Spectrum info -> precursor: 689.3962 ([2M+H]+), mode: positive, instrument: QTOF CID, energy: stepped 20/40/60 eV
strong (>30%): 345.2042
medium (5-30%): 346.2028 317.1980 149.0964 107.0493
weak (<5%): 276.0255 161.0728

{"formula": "C17H24N6O2", "fragments": "345.2042 C17H25N6O2+; 149.0964 C10H13O+; 107.0493 C7H7O+", "smiles": "CC(C)Oc1cccc(CN2CCN(C(=O)Cn3cnnn3)CC2)c1", "name": "1-(4-{[3-(propan-2-yloxy)phenyl]methyl}piperazin-1-yl)-2-(1H-1,2,3,4-tetrazol-1-yl)ethan-1-one"}
